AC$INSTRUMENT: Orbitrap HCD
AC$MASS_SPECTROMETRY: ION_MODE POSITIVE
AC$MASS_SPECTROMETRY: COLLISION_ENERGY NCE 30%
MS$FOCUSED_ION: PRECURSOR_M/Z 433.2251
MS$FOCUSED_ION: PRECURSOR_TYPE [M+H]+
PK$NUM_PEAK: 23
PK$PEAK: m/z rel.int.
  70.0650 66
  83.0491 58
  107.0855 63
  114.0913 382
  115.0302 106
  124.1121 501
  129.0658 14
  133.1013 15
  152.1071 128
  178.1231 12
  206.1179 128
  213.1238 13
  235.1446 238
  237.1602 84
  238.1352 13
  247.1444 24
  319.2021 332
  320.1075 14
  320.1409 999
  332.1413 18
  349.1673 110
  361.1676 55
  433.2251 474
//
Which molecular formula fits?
C22H29FN4O4
Enter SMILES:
O=C(C1CC(=O)N(C2CCOCC2)C1)N1CC2CCCC2(COc2ncc(F)cn2)C1
